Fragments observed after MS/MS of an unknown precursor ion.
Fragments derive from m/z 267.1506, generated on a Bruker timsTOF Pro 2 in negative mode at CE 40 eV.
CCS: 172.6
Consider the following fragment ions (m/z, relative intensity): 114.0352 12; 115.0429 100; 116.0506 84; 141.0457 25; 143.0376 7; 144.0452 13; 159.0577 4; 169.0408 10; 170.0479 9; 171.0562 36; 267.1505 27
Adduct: [M-H]-
Formula: C17H20N2O
Smiles: O=C(NC1CC12CCCCC2)c1ccc2cc[nH]c2c1
